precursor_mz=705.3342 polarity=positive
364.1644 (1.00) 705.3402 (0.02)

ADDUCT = [2M+Na]+
FORMULA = C19H23N3O3
PRECURSOR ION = C38H46N6NaO6+
INSTRUMENT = Bruker timsTOF Pro 2
COLLISION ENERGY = 20 eV
CCS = 275.0
